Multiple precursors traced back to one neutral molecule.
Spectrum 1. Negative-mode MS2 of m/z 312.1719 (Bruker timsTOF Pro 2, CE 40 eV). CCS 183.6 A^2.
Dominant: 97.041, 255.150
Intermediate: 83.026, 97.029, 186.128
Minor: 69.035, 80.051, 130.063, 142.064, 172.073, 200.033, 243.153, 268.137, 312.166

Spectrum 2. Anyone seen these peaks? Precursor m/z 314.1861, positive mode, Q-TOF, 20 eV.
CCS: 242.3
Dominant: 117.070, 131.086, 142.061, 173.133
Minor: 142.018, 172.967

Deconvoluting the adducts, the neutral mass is 313.1792 from 312.1719 as [M-H]-; 313.1788 from 314.1861 as [M+H]+.
{"formula": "C18H23N3O2", "fragments": "from the [M-H]- precursor, 186.128 C13H16N-, 97.041 C4H5N2O-, 83.026 C3H3N2O-", "smiles": "Cc1nnc(CC(=O)NC2CC(C)(C)CCc3ccccc32)o1", "name": "N-{7,7-dimethyl-6,7,8,9-tetrahydro-5H-benzo[7]annulen-5-yl}-2-(5-methyl-1,3,4-oxadiazol-2-yl)acetamide"}
